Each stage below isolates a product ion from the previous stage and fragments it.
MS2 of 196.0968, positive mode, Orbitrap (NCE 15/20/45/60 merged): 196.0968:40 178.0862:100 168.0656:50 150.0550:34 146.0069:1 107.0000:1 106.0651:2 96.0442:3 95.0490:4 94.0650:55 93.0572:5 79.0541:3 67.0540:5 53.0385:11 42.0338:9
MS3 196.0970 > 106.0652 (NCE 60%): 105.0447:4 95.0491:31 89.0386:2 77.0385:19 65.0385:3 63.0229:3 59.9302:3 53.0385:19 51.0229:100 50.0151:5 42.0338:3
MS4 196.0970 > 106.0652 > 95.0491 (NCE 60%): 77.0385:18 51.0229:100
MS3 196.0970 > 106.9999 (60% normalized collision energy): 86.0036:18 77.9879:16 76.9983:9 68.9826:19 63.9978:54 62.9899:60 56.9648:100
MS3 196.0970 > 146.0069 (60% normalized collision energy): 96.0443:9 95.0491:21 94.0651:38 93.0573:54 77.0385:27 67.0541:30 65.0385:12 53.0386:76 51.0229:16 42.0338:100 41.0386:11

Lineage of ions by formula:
C10H14NO3+ -(C3H6O3)-> C7H8N+
Adduct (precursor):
[M+H]+
Give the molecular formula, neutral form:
C10H13NO3
Tentative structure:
CCn1c(C)cc(C)c(C(=O)O)c1=O
